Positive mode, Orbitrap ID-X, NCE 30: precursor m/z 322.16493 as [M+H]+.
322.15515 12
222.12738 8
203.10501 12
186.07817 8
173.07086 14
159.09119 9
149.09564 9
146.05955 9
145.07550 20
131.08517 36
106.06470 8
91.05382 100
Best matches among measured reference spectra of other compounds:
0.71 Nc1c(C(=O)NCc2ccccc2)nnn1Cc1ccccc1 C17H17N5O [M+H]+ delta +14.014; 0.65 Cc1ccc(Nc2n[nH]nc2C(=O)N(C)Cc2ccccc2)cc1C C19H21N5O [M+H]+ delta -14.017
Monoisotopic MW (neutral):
321.1590
Possible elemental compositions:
C12H24ClN5O3 (+2.8 ppm), C11H24N5O4P (+3.3 ppm), C10H20F5N5O (-3.6 ppm), C18H19N5O (-4.1 ppm), C18H24FNOS (+4.3 ppm); 14 CHNOPSFCl formulas within 5 ppm
Which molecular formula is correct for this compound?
C18H19N5O
Fragment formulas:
146.05955 C9H8NO+, 106.06470 C7H8N+, 91.05382 C7H7+
Indicative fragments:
91.05382 = benzyl/tropylium
Q: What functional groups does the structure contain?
amide, benzene ring
Molecular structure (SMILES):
Cc1ccc(NC(=O)c2nnn(Cc3ccccc3)c2N)cc1C
Known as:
5-amino-1-benzyl-N-(3,4-dimethylphenyl)-1H-1,2,3-triazole-4-carboxamide
